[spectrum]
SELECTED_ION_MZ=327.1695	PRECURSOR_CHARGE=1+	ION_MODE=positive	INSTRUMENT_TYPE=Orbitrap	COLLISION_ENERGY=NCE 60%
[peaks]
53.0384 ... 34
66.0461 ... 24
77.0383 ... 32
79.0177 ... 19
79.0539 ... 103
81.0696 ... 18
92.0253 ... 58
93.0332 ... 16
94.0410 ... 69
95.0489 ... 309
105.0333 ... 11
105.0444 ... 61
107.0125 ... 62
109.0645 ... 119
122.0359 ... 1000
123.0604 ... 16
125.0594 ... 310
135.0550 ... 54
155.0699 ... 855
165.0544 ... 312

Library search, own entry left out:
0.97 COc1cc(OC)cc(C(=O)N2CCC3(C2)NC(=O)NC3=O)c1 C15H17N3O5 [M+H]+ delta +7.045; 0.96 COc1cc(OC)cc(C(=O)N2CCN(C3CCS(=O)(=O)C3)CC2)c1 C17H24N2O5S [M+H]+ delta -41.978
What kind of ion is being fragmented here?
[M+H]+
Possible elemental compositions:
C9H20F2N8O3 (-1.3 ppm), C19H22N2O3 (-2.5 ppm), C12H27FN4OS2 (+3.7 ppm), C13H27ClN2O5 (+4.2 ppm); 20 CHNOPSFCl formulas within 5 ppm
What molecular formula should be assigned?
C19H22N2O3
Label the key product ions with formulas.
165.0544 C9H9O3+; 125.0594 C7H9O2+; 122.0359 C7H6O2+
Annotation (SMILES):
COc1cc(OC)cc(C(=O)N2CCC(Nc3ccccc3)C2)c1
